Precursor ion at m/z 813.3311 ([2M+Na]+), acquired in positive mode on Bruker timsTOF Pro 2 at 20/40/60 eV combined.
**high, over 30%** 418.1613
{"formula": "C19H21N7O3"}
